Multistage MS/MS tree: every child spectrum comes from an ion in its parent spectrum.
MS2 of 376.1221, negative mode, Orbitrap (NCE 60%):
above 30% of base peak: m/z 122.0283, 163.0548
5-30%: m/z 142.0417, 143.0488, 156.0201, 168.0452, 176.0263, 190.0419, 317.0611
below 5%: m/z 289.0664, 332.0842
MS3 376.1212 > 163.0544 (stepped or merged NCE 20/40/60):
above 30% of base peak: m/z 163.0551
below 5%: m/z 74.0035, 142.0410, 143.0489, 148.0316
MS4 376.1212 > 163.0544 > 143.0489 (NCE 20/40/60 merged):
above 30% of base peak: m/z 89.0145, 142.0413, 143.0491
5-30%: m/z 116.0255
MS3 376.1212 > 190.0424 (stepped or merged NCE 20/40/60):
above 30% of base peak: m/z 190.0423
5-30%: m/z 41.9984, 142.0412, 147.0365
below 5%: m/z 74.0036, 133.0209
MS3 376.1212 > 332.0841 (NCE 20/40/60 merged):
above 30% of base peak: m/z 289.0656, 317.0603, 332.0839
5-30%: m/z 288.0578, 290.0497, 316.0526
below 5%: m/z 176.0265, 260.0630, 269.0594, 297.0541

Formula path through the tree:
C20H15FN5O2- -(CH4N2)-> C19H11FN3O2-
How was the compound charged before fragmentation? [M-H]-. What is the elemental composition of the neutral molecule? C20H16FN5O2. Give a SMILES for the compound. COc1ccc(C(=O)Nc2ccc(F)c(-n3nnnc3C)c2)c2ccccc12.
